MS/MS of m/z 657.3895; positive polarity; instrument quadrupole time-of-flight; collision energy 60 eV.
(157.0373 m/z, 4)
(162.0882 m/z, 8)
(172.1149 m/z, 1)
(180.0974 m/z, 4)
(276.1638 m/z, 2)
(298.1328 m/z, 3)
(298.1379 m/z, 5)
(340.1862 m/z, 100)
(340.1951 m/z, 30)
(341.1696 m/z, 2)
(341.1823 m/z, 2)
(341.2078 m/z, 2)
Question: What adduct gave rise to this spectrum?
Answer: [2M+Na]+
Question: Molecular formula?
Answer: C19H27NO3
Question: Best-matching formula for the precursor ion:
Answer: C38H54N2NaO6+
Question: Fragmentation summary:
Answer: 340.1862 C19H27NNaO3+; 162.0882 C8H13NNaO+
Question: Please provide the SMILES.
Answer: CC(C)Oc1ccccc1CC(=O)N1CCCOC2CCCC21
